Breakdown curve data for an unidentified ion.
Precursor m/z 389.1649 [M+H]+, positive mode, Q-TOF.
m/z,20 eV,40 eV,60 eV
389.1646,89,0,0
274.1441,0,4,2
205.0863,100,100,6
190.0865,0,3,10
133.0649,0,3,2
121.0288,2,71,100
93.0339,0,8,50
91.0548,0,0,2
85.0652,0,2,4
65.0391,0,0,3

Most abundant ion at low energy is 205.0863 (C12H13O3+); at high energy it is 121.0288 (C7H5O2+).
FORMULA	C19H24N4O3S
SMILES	Cc1nsc(N2CCN(C(=O)c3cccc(OCC4CCCO4)c3)CC2)n1
NAME	1-(3-methyl-1,2,4-thiadiazol-5-yl)-4-{3-[(oxolan-2-yl)methoxy]benzoyl}piperazine
